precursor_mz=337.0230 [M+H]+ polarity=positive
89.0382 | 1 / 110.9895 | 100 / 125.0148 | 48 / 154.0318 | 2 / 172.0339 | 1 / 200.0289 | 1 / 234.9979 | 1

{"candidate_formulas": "C15H13ClN2OS2 (-0.2 ppm), C15H5ClN6O2 (-1.6 ppm), C8H4F4N8OS (-2.3 ppm), C8H10ClF4N4O2P (-2.6 ppm); 63 CHNOPSFCl formulas within 5 ppm", "formula": "C15H13ClN2OS2", "fragments": "125.0148 C7H6Cl+, 110.9895 C5H3OS+", "diagnostic_ions": "125.0148 = chlorobenzyl", "groups": "amide, thioether, benzene ring, thiophene, aryl chloride", "smiles": "c1ccc(Cl)c(CSC2=NCCN2C(=O)c2cccs2)c1", "instrument": "Orbitrap ID-X", "collision_energy": "60% (normalized)"}
